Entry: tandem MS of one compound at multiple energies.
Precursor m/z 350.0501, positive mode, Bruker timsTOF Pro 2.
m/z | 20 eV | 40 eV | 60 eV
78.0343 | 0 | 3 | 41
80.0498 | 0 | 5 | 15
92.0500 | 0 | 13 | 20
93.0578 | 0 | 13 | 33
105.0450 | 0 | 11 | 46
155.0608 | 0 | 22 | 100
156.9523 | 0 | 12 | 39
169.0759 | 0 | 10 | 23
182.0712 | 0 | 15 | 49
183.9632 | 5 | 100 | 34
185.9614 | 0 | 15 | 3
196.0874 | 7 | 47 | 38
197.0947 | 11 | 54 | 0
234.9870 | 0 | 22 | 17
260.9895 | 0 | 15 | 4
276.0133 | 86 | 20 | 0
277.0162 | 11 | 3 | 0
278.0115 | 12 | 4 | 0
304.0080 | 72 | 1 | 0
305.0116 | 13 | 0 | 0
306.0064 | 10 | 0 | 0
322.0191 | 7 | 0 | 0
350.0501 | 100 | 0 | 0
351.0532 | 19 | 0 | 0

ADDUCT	[M+H]+
FRAGMENTS	304.0080 C13H11BrN3O+, 276.0133 C12H11BrN3+, 196.0874 C12H10N3+, 183.9632 C6H5BrN2+, 156.9523 C5H4BrN+, 105.0450 C6H5N2+, 93.0578 C6H7N+, 92.0500 C6H6N+
FORMULA	C15H16BrN3O2
SMILES	CCOC(=O)c1nc(N(C)Cc2ccncc2)ccc1Br
